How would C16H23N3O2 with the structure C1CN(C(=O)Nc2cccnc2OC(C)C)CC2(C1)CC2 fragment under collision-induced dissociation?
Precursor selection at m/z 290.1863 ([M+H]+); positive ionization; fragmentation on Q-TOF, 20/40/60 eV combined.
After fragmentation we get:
- 81.0450,5 = C4H5N2+
- 91.0296,9 = C5H3N2+
- 93.0702,4 = C7H9+
- 95.0860,23 = C7H11+
- 96.0833,4 = C6H10N+
- 109.0403,7 = C5H5N2O+
- 110.0969,2 = C7H12N+
- 112.1128,71 = C7H14N+
- 119.0246,15 = C6H3N2O+
- 137.0353,100 = C6H5N2O2+
- 138.0921,16 = C8H12NO+
- 248.1401,9 = C13H18N3O2+
CCS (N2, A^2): 173.2
